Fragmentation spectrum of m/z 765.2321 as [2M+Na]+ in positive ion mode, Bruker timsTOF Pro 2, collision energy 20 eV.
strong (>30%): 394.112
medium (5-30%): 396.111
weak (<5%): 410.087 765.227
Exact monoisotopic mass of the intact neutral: 371.1216
Write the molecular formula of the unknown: C18H18FN5OS
